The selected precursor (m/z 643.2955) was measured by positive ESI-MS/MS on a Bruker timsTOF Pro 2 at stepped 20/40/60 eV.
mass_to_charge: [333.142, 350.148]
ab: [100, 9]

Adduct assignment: [2M+Na]+
Formula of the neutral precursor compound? C15H22N2O5
Fragment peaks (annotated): 333.142 C15H22N2NaO5+
